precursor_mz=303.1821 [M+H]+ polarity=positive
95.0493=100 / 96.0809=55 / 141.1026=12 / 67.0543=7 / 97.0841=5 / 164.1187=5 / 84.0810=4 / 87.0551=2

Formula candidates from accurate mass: C16H22N4O2 (+1.8 ppm), C13H26ClF3N2 (+3.8 ppm), C15H27ClN2O2 (-4.2 ppm), C11H23ClN8 (+4.6 ppm), C15H26O6 (+6.2 ppm); 16 CHNOPSFCl formulas within 10 ppm. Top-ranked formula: C16H22N4O2. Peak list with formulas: 164.1187 C9H14N3+; 141.1026 C7H13N2O+; 96.0809 C6H10N+; 95.0493 C6H7O+; 67.0543 C5H7+. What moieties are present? amide; tertiary amine; pyrrolidine; furan; pyrazole. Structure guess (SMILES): CC(NC(=O)CN1CCCC1Cn1cccn1)c1ccco1. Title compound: N-[1-(furan-2-yl)ethyl]-2-{2-[(1H-pyrazol-1-yl)methyl]pyrrolidin-1-yl}acetamide. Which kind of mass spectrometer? Bruker timsTOF Pro 2. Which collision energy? 40 eV. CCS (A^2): 172.2.
